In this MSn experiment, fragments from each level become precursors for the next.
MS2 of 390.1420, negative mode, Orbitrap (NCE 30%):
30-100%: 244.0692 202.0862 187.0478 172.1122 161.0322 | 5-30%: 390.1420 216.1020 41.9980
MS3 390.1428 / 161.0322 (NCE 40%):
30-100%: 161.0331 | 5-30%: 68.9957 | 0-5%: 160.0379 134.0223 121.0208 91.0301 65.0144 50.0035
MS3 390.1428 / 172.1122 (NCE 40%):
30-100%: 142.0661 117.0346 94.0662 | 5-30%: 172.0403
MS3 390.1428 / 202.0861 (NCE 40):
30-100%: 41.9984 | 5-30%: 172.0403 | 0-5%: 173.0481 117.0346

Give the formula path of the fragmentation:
C20H19F3N3O2-, minus C14H15NO2 gives C6H4F3N2-
C20H19F3N3O2-, minus C8H5F3N2O2 gives C12H14N-
C20H19F3N3O2-, minus C8H7F3N2 gives C12H12NO2-
Q: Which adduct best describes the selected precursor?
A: [M-H]-
Q: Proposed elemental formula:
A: C20H20F3N3O2
Q: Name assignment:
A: 4-(2-Phenylbutanoyl)-1-[2-(trifluoromethyl)pyridin-4-yl]piperazin-2-one
Q: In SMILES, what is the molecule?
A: CCC(C(=O)N1CCN(c2ccnc(C(F)(F)F)c2)C(=O)C1)c1ccccc1
